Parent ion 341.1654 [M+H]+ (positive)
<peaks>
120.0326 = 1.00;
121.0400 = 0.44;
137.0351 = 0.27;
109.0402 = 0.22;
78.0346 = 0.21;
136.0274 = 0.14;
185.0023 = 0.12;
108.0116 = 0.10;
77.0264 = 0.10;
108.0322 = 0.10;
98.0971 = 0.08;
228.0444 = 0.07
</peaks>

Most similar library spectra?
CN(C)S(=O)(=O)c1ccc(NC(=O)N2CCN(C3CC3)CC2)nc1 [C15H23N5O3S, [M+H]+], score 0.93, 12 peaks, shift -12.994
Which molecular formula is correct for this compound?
C15H24N4O3S
Label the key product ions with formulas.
185.0023 C6H5N2O3S+; 121.0400 C6H5N2O+; 120.0326 C6H4N2O+; 108.0116 C2H6NO2S+; 78.0346 C5H4N+
Q: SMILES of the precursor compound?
CN(C)S(=O)(=O)c1ccc(NC(=O)N2CC(C(C)(C)C)C2)nc1
Which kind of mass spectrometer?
Bruker timsTOF Pro 2
Which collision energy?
60 eV
Collision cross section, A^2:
190.0
